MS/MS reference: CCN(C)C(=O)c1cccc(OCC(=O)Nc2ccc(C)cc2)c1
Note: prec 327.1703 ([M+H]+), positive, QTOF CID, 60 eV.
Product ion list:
91.055 [100][C7H7+] 120.082 [99][C8H10N+] 77.039 [93][C6H5+] 121.029 [91][C7H5O2+] 93.034 [82][C6H5O+]
167.074 [64] 105.071 [49] 105.034 [40][C7H5O+]
Ion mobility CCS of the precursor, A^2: 179.1
